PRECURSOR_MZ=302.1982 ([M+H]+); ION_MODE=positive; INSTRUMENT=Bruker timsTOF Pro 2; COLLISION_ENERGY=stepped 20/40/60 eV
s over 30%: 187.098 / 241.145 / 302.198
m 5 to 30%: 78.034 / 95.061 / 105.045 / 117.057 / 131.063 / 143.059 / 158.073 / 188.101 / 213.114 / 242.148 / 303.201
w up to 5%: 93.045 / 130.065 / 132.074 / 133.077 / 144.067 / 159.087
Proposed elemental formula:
C16H23N5O
Q: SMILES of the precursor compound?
Cc1cnn(-c2cccc(N3CCC(NCCO)CC3)n2)c1
